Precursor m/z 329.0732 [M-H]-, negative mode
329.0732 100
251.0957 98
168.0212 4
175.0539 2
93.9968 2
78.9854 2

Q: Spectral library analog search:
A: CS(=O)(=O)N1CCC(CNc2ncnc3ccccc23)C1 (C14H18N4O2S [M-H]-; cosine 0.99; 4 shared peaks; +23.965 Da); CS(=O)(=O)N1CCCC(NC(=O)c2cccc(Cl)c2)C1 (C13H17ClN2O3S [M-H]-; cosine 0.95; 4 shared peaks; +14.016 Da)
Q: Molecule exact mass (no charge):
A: 330.0805
Q: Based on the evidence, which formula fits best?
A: C14H19ClN2O3S
Q: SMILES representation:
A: Cc1ccc(C(=O)NCC2CCN(S(C)(=O)=O)C2)cc1Cl
Q: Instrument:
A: Bruker timsTOF Pro 2
Q: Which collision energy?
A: 20 eV
Q: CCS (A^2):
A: 175.7
